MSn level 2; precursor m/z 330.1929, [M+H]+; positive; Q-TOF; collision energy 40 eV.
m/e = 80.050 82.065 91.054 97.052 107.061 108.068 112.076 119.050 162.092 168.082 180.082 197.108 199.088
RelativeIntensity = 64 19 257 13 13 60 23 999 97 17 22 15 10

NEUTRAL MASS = 329.1852
PRECURSOR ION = C17H24N5O2+
FRAGMENTS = 162.092 C10H12NO+; 119.050 C8H7O+; 108.068 C6H8N2+; 91.054 C7H7+; 80.050 C5H6N+
DIAGNOSTIC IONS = 91.054 = benzyl/tropylium
FORMULA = C17H23N5O2
RDBE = 9
GROUPS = amide; methoxy; tertiary amine; benzene ring; pyrrolidine
SMILES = COC1CN(Cc2cccc(C(=O)N(C)C)c2)CC1c1c[nH]nn1
